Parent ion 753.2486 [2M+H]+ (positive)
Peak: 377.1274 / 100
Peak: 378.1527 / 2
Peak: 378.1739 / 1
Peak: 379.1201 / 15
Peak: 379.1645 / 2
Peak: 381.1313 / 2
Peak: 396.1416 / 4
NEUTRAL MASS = 376.1190
FORMULA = C19H21ClN2O4
INSTRUMENT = Bruker timsTOF Pro 2
COLLISION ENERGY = 20 eV
CCS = 255.0
